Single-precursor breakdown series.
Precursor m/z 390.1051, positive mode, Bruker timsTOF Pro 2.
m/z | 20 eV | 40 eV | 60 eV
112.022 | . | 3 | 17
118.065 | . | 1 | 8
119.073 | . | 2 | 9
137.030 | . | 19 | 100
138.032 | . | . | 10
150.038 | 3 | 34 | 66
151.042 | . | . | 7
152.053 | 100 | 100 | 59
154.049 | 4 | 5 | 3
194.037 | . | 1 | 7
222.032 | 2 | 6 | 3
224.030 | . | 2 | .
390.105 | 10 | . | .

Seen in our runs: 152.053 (C8H10NS+) tops the low-energy scan, 137.030 (C7H7NS+) tops the high-energy scan.
Ionization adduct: [M+H]+
Peak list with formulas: 152.053 C8H10NS+, 150.038 C8H8NS+, 137.030 C7H7NS+, 112.022 C5H6NS+
Formula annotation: C19H20ClN3O2S
Translate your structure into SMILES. Cc1csc(C(NC(=O)c2cc(N3CCCC3=O)ccc2Cl)C2CC2)n1
